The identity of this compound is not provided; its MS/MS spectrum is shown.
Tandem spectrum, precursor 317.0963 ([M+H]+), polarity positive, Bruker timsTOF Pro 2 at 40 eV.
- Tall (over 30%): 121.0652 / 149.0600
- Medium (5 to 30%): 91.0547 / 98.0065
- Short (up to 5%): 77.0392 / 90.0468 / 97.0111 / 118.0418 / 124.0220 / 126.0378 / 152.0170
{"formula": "C16H16N2O3S", "smiles": "COC(=O)c1ccc(CNC(=O)c2scnc2C2CC2)cc1"}
